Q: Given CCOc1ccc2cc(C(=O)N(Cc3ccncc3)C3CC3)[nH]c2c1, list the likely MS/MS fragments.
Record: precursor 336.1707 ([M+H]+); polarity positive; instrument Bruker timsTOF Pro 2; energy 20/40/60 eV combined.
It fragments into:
above 30% of base peak at m/z 336.171 119.061 188.071 147.092.
5-30% at m/z 149.108 93.058 160.040 105.035.
Ion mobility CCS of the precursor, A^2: 194.9
